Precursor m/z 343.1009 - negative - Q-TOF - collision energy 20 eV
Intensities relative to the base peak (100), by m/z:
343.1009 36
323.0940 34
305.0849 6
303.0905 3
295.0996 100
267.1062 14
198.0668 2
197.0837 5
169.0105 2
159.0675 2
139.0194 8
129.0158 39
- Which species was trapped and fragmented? [M-H]-
- Which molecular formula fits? C17H14F2N4O2
- Identify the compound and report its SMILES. Cn1cnnc1-c1ccccc1NC(=O)COc1ccc(F)cc1F
- Annotated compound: 2-(2,4-difluorophenoxy)-N-[2-(4-methyl-4H-1,2,4-triazol-3-yl)phenyl]acetamide
